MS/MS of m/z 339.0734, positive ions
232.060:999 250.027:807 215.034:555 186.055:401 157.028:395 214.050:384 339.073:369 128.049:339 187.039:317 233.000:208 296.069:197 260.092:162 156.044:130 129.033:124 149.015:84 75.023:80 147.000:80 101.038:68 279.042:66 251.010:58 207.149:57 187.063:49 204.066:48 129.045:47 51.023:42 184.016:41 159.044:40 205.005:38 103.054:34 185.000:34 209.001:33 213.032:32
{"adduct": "[M+H]+", "formula": "C15H15ClN2O5", "precursor_ion": "C15H16ClN2O5+", "name": "ethyl 4-(6-chloro-1,3-benzodioxol-5-yl)-6-methyl-2-oxo-1,2,3,4-tetrahydro-5-pyrimidinecarboxylate", "smiles": "CCOC(=O)C1=C(C)NC(=O)NC1c1cc2c(cc1Cl)OCO2", "instrument": "Orbitrap ID-X, MSn scans merged into one pseudo-MS2", "collision_energy": "NCE 20/30/40/60 merged"}
